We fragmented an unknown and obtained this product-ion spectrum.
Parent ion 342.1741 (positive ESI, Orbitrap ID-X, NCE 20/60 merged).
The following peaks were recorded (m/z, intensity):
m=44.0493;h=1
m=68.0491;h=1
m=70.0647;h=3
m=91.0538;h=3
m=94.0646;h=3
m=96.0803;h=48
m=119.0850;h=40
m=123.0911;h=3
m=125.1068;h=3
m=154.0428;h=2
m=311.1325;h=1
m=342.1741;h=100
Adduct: [M+H]+
Formula: C18H23N5S
Smiles: Cc1ccc(Cc2nn3c(C4CCN(C)CC4)nnc3s2)cc1C
